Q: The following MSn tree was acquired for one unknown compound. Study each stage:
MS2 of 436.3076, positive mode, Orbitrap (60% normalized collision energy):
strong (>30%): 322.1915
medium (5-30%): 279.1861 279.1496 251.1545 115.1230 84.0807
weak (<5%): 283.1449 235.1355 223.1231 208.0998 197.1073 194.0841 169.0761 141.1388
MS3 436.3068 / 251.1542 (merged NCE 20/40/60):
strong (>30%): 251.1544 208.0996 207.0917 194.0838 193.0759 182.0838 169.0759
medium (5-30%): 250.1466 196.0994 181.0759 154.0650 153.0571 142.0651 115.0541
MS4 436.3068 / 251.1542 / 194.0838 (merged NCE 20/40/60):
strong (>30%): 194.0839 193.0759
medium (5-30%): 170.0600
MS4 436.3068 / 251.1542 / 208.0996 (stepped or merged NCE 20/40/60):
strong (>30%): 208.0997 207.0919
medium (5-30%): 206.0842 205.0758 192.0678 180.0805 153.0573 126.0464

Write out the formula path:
C26H38N5O+, minus C9H19N3O gives C17H19N2+, minus C4H9 gives C13H10N2+
C26H38N5O+, minus C9H19N3O gives C17H19N2+, minus C3H7 gives C14H12N2+
Adduct: [M+H]+
Formula: C26H37N5O
Smiles: C1CCCCN(c2ccc(-c3cccc(C(=O)NCCN4CCN(CC)CC4)c3)cn2)C1
Name: 3-[6-(AZEPAN-1-YL)PYRIDIN-3-YL]-N-[2-(4-ETHYLPIPERAZIN-1-YL)ETHYL]BENZAMIDE
